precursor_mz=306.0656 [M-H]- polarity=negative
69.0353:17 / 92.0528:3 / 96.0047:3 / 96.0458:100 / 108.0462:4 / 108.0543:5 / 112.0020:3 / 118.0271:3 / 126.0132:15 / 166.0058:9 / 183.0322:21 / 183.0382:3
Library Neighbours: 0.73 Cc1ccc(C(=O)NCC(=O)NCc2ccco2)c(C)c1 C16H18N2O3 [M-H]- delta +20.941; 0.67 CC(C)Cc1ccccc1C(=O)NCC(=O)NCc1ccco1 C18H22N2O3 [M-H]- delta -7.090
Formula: C14H14ClN3O3
Smiles: NC(=O)NC(=O)CN(Cc1ccco1)c1ccc(Cl)cc1
Instrument: Bruker timsTOF Pro 2
Collision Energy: 40 eV
Ccs: 173.3
